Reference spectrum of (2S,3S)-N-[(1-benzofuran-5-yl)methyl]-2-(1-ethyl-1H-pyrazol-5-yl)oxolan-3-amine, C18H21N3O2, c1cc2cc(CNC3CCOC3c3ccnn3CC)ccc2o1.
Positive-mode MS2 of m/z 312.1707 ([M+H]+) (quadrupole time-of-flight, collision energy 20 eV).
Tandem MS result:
109.0762 / 8% = C6H9N2+
131.0497 / 100% = C9H7O+
227.1186 / 3%
239.1188 / 11%
312.1714 / 38% = C18H22N3O2+
